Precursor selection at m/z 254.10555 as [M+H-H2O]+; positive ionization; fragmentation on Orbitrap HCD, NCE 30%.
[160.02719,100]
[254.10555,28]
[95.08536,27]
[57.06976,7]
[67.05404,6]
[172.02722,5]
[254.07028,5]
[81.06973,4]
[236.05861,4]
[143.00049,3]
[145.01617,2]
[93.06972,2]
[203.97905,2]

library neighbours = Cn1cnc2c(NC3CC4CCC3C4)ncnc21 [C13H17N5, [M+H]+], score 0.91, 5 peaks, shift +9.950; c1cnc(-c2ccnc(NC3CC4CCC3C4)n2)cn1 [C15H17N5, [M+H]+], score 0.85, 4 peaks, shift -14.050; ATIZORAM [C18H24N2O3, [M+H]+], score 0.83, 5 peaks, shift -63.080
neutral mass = 271.1088
formula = C12H18ClN3O2
fragments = 172.02722 C6H7ClN3O+, 160.02719 C5H7ClN3O+, 95.08536 C7H11+, 67.05404 C5H7+, 57.06976 C4H9+
diagnostic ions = 57.06976 = butyl cation
smiles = COc1ncc(Cl)c(NCC2(O)CCCCC2)n1
